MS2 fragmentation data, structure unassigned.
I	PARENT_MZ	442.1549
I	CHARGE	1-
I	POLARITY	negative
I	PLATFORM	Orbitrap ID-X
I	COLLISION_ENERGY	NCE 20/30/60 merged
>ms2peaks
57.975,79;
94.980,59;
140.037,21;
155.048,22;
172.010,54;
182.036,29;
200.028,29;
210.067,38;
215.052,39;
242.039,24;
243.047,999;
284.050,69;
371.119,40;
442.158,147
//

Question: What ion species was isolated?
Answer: [M-H]-
Question: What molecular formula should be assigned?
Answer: C21H25N5O4S
Question: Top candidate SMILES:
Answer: CCOC(=O)N1CCN(C(=O)CSc2nc3c([nH]c4ccccc43)c(=O)n2CC)CC1
